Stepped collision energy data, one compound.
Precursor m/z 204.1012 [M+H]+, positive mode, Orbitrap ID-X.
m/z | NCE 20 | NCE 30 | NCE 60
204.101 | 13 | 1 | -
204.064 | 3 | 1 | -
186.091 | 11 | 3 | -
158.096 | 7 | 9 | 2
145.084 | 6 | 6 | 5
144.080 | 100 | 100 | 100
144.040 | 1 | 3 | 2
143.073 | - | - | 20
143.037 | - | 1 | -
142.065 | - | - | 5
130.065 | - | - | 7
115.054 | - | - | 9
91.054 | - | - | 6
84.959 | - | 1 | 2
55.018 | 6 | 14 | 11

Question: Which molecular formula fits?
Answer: C12H13NO2
Question: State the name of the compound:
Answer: 3-(7-methyl-1h-indol-3-yl)propanoic acid
Question: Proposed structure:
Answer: c1(CCC(=O)O)c[nH]c2c(C)cccc12
